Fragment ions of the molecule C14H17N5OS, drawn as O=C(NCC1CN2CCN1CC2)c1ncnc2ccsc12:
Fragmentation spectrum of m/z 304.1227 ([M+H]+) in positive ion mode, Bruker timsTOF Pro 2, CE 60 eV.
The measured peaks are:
70.066 / 4.6 "C4H8N+"; 83.061 / 7.7 "C4H7N2+"; 84.069 / 7.5 "C4H8N2+"; 94.065 / 4.8 "C6H8N+"; 96.081 / 2.9 "C6H10N+"; 99.092 / 10.0 "C5H11N2+"; 107.991 / 8.1; 110.084 / 8.2 "C6H10N2+"; 125.108 / 8.5 "C7H13N2+"; 135.002 / 100.0 "C6H3N2S+"; 137.017 / 4.0 "C6H5N2S+"; 168.113 / 2.4 "C8H14N3O+"
CCS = 175.8
